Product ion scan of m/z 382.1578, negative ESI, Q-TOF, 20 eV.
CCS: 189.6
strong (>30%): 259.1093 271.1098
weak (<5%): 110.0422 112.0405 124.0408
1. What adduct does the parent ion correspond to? [M-H]-
2. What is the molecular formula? C21H22FN3O3
3. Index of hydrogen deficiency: 12
4. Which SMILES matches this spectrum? Cc1cccc(NC(=O)CNC(=O)C2CC(=O)N(c3ccccc3F)C2)c1C
